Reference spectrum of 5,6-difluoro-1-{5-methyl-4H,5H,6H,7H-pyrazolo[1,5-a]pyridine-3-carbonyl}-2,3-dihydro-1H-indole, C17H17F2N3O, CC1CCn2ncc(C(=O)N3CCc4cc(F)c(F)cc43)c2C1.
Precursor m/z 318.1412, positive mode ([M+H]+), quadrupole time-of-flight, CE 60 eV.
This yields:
strong (>30%): 121.041 [C6H5N2O+] 127.036 [C7H5F2+] 163.088 [C9H11N2O+] 164.032 [C9H4F2N+]
medium (5-30%): 80.050 107.061 109.041 [C5H5N2O+] 124.018 135.054 135.092 137.021 [C8H3F2+] 144.025 [C9H3FN+] 153.040 [C8H5F2N+] 154.047 [C8H6F2N+] 156.063 [C8H8F2N+] 172.031
